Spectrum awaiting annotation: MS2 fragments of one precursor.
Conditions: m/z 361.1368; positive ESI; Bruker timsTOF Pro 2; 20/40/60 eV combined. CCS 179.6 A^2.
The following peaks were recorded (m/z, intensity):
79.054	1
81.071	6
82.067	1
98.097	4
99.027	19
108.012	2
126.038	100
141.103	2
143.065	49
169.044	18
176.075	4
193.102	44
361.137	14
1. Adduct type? [M+H]+
2. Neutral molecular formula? C14H24N4O3S2
3. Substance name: 3-[(5-ethyl-1,3-thiazol-2-yl)methyl]-1-(2-methanesulfonamidocyclohexyl)urea
4. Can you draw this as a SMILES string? CCc1cnc(CNC(=O)NC2CCCCC2NS(C)(=O)=O)s1
